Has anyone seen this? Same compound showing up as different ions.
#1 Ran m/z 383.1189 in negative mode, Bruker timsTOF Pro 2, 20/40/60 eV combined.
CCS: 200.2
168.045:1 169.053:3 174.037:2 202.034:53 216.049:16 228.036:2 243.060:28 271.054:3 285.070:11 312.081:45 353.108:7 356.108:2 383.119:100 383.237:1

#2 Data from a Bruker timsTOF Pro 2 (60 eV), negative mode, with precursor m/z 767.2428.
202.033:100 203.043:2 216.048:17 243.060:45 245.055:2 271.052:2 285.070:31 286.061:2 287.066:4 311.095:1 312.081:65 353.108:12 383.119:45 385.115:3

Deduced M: 384.1262 from 383.1189 as [M-H]-; 384.1250 from 767.2428 as [2M-H]-.
Which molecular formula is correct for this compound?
C19H20N4O3S
Fragment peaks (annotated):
from the [M-H]- precursor, 353.108 C18H17N4O2S-; 312.081 C16H14N3O2S-; 285.070 C15H13N2O2S-; 243.060 C13H11N2OS-
State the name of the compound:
N-(1-acetylazetidin-3-yl)-6-(2,5-dimethylthiophen-3-yl)-3-methyl-[1,2]oxazolo[5,4-b]pyridine-4-carboxamide
Assigned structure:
CC(=O)N1CC(NC(=O)c2cc(-c3cc(C)sc3C)nc3onc(C)c23)C1
